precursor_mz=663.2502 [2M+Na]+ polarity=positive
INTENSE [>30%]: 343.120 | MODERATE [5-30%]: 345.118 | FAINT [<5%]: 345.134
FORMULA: C15H20N4O2S
FRAGMENTS: 343.120 C15H20N4NaO2S+
INSTRUMENT: Bruker timsTOF Pro 2
COLLISION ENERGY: 40 eV
CCS: 257.9
